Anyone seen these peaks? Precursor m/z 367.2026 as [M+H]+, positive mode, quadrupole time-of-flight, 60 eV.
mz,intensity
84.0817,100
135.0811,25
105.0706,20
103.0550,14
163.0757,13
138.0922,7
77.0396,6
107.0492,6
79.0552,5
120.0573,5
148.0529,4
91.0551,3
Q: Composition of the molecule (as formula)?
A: C22H26N2O3
Q: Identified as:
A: 1-(6-methoxy-3,4-dihydro-2H-1-benzopyran-3-carbonyl)-N-phenylpiperidin-3-amine
Q: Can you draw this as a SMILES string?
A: C1(C(=O)N2CCCC(Nc3ccccc3)C2)COc2ccc(OC)cc2C1
